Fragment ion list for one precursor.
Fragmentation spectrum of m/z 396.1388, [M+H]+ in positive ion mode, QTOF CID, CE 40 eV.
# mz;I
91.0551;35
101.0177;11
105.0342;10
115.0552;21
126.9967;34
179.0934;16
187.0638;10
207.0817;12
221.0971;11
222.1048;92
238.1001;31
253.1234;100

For [M+H]+ the neutral molecule weighs 396.1388 - 1.0073 = 395.1315.
Mass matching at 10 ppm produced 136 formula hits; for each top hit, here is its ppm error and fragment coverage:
C18H22FN3O4S 0.0 ppm, 100%
C14H27ClN5O2PS +0.9 ppm, 100%
C14H21N9OS2 +1.2 ppm, 100%
C13H23ClFN7O2S +2.2 ppm, 100%
C21H21N3O3S +2.9 ppm, 100%
Spectrum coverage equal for C21H21N3O3S and C14H21N9OS2. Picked C21H21N3O3S, +2.9 ppm, RDBE 13.
Fragment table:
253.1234 C17H17O2+, loss of C4H5N3OS
179.0934 C10H13NO2+, loss of C11H9N2OS
126.9967 C4H3N2OS+, loss of C17H19NO2
115.0552 C9H7+, loss of C12H15N3O3S
91.0551 C7H7+, loss of C14H15N3O3S; benzyl/tropylium
Match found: C21H21N3O3S / COc1cc2c(cc1OC)C(c1ccccc1)N(C(=O)Nc1nccs1)CC2
